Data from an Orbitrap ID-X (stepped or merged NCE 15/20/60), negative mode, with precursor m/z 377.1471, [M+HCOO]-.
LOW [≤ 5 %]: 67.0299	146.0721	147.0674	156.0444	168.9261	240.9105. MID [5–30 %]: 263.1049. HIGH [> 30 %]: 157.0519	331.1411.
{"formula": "C17H16N8", "neutral_losses": "CH2O2 (formic acid from the adduct) to 331.1411", "class": "Organoheterocyclic compounds / Benzimidazoles", "groups": "aniline nitrogen; benzene ring; imidazole; pyrazole; pyrimidine", "smiles": "c1cc(Nc2cc(C3CC3)[nH]n2)nc(Nc2ccc3nc[nH]c3c2)n1"}
